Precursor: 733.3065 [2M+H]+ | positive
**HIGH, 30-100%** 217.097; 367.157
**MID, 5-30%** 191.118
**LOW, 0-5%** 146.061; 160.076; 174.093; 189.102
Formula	C20H19FN4O2
Smiles	N#Cc1ccc(CNC(=O)N2CC3CC(C2)c2cccc(=O)n2C3)cc1F
Instrument	Bruker timsTOF Pro 2
Collision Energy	60 eV
Ccs	246.6
